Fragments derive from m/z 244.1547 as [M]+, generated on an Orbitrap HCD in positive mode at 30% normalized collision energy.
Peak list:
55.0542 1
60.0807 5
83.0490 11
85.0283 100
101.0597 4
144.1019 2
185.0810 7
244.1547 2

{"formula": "C12H22NO4+", "smiles": "CC=C(C)C(=O)OC(CC(=O)O)C[N+](C)(C)C", "name": "Tigloyl-L-carnitine (chloride)"}
